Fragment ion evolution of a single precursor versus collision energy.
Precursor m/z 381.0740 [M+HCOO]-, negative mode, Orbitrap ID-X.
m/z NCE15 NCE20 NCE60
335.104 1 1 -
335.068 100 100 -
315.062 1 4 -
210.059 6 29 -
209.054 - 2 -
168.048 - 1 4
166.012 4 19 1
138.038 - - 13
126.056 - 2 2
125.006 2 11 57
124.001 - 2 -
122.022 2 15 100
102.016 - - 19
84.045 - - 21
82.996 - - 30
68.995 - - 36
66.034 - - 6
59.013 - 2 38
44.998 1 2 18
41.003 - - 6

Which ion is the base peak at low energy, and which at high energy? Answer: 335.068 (C13H14F3N2O3S-) and 122.022 (C4H3F3N-), respectively.
fragments	335.068 C13H14F3N2O3S-, 138.038 C7H8NS-, 125.006 C6H5OS-, 122.022 C4H3F3N-, 102.016 C4H2F2N-, 84.045 C4H6NO-, 82.996 C4H3S-, 68.995 CF3-
formula	C13H15F3N2O3S
smiles	O=C(CC(=O)N1CCOC(c2cccs2)C1)NCC(F)(F)F
